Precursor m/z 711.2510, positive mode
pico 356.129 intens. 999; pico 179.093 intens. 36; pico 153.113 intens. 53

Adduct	[2M+H]+
Formula	C16H17N7OS
Fragments	356.129 C16H18N7OS+; 179.093 C8H11N4O+; 153.113 C7H13N4+
Smiles	Cn1c(CNC(=O)Nc2nc(-c3cccnc3)cs2)nnc1C1CC1
Instrument	Bruker timsTOF Pro 2
Collision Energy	20 eV
Ccs	242.5
